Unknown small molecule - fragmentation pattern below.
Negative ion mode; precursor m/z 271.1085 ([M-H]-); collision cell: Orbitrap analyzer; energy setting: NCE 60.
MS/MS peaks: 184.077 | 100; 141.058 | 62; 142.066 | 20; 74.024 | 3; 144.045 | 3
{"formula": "C15H16N2O3", "name": "L-ANAP", "smiles": "CC(=O)c1ccc2cc(NCC(N)C(=O)O)ccc2c1"}
